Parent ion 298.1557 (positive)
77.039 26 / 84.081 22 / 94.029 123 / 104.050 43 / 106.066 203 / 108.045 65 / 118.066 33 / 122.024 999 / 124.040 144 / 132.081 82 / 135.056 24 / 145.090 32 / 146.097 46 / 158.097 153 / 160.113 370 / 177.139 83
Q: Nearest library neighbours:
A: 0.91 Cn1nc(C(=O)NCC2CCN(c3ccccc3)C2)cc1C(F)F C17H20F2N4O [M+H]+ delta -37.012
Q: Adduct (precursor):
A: [M+H]+
Q: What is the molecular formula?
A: C17H19N3O2
Q: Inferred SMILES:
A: O=C(NCC1CCN(c2ccccc2)C1)c1cccnc1O
Q: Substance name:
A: 2-hydroxy-N-[(1-phenylpyrrolidin-3-yl)methyl]pyridine-3-carboxamide
Q: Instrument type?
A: Bruker timsTOF Pro 2
Q: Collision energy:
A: 40 eV
Q: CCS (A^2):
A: 168.7
